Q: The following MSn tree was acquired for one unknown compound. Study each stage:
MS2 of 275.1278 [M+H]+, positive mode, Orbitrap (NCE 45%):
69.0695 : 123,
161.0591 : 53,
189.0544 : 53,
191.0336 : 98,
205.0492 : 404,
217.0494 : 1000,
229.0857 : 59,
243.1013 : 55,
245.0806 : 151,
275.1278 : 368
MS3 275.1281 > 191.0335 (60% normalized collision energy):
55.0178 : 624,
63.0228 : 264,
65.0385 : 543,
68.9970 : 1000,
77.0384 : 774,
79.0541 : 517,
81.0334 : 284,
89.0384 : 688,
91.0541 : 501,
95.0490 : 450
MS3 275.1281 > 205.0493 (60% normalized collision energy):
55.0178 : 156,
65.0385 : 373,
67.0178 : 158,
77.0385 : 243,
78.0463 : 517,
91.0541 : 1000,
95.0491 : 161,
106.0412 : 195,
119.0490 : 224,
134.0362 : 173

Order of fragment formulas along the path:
C16H19O4+ -(C6H12)-> C10H7O4+
C16H19O4+ -(C5H10)-> C11H9O4+
1. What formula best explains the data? C16H18O4
2. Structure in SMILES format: COc1cc2oc(=O)ccc2c(OC)c1CC=C(C)C
3. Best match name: Toddaculin
4. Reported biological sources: Toddalia asiatica
